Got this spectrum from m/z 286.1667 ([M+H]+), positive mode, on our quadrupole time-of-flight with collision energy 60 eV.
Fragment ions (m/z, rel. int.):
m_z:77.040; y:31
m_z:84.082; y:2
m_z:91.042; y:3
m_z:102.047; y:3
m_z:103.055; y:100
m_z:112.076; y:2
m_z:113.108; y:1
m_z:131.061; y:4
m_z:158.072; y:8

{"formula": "C15H19N5O", "smiles": "CC1(C)C(=O)NCCN1Cc1ncn(-c2ccccc2)n1"}
